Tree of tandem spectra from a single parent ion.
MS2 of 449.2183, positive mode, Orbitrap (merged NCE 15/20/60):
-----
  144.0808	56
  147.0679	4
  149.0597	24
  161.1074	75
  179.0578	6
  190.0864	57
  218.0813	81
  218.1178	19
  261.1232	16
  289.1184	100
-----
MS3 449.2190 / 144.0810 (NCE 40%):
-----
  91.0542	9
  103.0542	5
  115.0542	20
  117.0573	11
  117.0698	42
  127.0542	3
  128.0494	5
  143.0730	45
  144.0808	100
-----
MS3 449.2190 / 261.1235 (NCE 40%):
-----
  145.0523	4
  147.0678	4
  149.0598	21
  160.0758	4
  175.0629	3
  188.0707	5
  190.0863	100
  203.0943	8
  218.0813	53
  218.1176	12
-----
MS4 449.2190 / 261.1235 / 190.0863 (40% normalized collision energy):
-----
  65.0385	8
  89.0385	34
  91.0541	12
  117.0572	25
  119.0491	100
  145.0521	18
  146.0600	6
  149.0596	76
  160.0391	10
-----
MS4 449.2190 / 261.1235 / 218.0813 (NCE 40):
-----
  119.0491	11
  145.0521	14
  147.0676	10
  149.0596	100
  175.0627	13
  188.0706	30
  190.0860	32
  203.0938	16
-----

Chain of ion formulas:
C25H29N4O4+, minus C15H19N3O4 gives C10H10N+
C25H29N4O4+, minus C11H12N2O gives C14H17N2O3+, minus C3H5NO gives C11H12NO2+
C25H29N4O4+, minus C11H12N2O gives C14H17N2O3+, minus C2H5N gives C12H12NO3+
ADDUCT: [M+H]+
FORMULA: C25H28N4O4
SMILES: COc1ccc(OC)c2c1cc(C(=O)NC(C)C(=O)NCCc1c[nH]c3ccccc13)n2C
